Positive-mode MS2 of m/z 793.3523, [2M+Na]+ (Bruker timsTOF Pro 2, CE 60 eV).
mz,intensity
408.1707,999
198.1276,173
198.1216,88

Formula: C21H27N3O2S. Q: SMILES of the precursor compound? CC1(C)CC(c2ccccc2)N(C(=O)Nc2ncc(C3CCOCC3)s2)C1.
